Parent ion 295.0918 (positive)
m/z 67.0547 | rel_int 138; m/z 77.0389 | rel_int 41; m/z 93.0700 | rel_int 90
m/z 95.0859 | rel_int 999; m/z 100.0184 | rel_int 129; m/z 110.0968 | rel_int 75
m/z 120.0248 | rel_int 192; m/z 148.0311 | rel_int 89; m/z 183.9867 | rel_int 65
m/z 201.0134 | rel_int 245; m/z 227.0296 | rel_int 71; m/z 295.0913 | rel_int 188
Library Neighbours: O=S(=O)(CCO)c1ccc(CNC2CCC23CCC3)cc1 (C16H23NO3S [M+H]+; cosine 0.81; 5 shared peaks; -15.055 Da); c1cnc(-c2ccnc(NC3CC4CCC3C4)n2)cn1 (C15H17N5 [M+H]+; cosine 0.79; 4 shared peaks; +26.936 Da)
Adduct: [M+H-H2O]+
Candidate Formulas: C13H16N2O7 (-2.1 ppm), C14H17FN2O3S (+2.2 ppm), C15H10F2N6 (+5.1 ppm), C22H16S (-7.0 ppm), C6H16ClF3N6O3 (+8.5 ppm); 55 CHNOPSFCl formulas within 10 ppm
Formula: C14H17FN2O3S
Fragments: 201.0134 C7H6FN2O2S+; 120.0248 C7H3FN+; 95.0859 C7H11+
Diagnostic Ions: 77.0389 = phenyl
Smiles: CC1(CO)CCCC1NS(=O)(=O)c1cccc(F)c1C#N
Instrument: Bruker timsTOF Pro 2
Collision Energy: 20/40/60 eV combined
Ccs: 159.2
